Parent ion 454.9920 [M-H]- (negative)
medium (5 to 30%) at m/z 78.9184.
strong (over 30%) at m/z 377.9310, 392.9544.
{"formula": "C17H15BrClFN4O3", "fragments": "392.9544 C15H8BrClFN4O-; 78.9184 Br-", "diagnostic_ions": "78.9184 = bromide", "smiles": "Cn1cnc2c(F)c(Nc3ccc(Br)cc3Cl)c(C(=O)NOCCO)cc21", "name": "Selumetinib", "instrument": "Orbitrap ID-X", "collision_energy": "NCE 30"}
